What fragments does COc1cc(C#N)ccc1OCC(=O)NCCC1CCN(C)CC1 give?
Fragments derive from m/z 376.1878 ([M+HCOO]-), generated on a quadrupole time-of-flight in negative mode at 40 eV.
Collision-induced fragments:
high: 102.035 [C7H4N-], 133.017 [C7H3NO2-], 148.041 [C8H6NO2-], 242.167 [C15H20N3-], 270.161. mid: 117.047, 173.036 [C9H5N2O2-]. low: 105.022 [C6H3NO-], 130.055 [C8H6N2-], 298.155.
Collision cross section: 188.0
